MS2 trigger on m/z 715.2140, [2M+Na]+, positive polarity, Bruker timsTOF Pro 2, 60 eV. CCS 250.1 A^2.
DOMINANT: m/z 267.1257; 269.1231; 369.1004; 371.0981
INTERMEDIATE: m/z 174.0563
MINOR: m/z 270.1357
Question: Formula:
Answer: C15H23ClN2O3S
Question: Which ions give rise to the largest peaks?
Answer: 267.1257 C14H20ClN2O+; 174.0563 C5H13NNaO2S+
Question: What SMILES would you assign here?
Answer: CC(CS(C)(=O)=O)N(C)C(=O)NCCCc1ccc(Cl)cc1
